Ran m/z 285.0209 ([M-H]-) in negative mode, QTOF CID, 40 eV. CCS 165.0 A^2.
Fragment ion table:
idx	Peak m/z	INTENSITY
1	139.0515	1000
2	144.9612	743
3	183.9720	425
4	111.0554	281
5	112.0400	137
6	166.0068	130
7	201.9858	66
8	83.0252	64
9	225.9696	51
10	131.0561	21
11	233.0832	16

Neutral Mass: 286.0276
Precursor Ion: C12H11Cl2N2O2-
Fragments: 183.9720 C8H4Cl2N-; 144.9612 C6H3Cl2-; 139.0515 C6H7N2O2-
Formula: C12H12Cl2N2O2
Rdbe: 7
Groups: amide, benzene ring, aryl chloride
Smiles: O=C(CNC(=O)c1ccc(Cl)c(Cl)c1)NC1CC1
